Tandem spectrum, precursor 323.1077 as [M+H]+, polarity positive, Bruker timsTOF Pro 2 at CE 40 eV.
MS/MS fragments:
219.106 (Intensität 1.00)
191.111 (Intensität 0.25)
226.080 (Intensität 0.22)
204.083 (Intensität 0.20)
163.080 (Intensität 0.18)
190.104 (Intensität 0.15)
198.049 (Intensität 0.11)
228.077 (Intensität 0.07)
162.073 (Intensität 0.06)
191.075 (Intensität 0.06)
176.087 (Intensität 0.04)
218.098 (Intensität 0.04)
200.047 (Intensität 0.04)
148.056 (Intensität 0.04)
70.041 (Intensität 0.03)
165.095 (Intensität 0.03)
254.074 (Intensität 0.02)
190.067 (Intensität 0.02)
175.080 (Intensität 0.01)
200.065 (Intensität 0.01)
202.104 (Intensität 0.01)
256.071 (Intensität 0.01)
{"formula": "C15H16ClFN4O", "smiles": "c12c(Cl)cc(F)c(C)c1CCCN2C(=O)C(C)n1cncn1", "name": "1-(8-chloro-6-fluoro-5-methyl-1,2,3,4-tetrahydroquinolin-1-yl)-2-(1H-1,2,4-triazol-1-yl)propan-1-one"}
